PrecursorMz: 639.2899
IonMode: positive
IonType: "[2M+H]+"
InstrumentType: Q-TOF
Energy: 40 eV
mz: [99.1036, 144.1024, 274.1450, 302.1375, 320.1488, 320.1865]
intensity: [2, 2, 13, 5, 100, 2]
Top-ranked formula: C17H21NO5
Exercise: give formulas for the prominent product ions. 320.1488 C17H22NO5+, 302.1375 C17H20NO4+, 274.1450 C16H20NO3+
SMILES: CC1(C(=O)O)CCCN(C(=O)Cc2ccc3c(c2)OCCO3)C1
